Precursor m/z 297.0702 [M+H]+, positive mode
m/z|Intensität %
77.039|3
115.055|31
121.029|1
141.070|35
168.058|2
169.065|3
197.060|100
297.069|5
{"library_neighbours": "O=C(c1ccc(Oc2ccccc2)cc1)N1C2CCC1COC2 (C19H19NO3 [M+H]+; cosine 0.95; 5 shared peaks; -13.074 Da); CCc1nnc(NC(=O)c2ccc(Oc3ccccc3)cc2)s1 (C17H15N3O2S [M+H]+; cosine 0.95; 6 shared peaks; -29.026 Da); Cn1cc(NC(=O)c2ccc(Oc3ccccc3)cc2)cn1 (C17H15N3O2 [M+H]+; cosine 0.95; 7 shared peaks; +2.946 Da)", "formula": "C16H12N2O2S", "fragments": "197.060 C13H9O2+, 141.070 C11H9+", "diagnostic_ions": "77.039 = phenyl", "groups": "amide, benzene ring, thiazole", "smiles": "O=C(Nc1nccs1)c1ccc(Oc2ccccc2)cc1", "instrument": "Bruker timsTOF Pro 2", "collision_energy": "stepped 20/40/60 eV", "ccs": "172.0"}
